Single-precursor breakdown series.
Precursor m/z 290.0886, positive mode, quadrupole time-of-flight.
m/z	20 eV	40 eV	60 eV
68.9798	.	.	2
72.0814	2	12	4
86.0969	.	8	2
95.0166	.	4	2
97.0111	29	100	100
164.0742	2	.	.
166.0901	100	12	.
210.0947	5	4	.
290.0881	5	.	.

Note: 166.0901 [C6H16NO2S+] is the top peak at low CE, replaced by 97.0111 [C5H5S+] once the energy is high.
Precursor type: [M+H]+
Annotated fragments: 166.0901 C6H16NO2S+, 97.0111 C5H5S+, 72.0814 C4H10N+
Formula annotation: C12H19NO3S2
Connectivity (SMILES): CCN(C(=O)Cc1cccs1)C(C)CS(C)(=O)=O
